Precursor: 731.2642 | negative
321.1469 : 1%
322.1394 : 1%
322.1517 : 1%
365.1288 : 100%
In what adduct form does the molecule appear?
[2M-H]-
What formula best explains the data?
C16H22N4O4S
Which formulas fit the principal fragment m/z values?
365.1288 C16H21N4O4S-
Which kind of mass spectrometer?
Bruker timsTOF Pro 2
Which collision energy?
20 eV
Collision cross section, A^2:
259.2
